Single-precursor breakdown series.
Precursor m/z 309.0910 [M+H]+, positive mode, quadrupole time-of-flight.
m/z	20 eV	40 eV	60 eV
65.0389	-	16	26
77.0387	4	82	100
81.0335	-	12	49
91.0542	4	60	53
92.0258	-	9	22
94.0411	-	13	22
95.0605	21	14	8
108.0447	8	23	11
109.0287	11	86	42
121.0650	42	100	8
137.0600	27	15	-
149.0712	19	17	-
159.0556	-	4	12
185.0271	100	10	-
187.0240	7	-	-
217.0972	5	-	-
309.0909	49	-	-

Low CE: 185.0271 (C8H9O3S+) most intense. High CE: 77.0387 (C6H5+) most intense.
1. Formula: C14H16N2O4S
2. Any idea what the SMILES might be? CCOc1ccc(S(=O)(=O)Nc2nocc2C2CC2)cc1
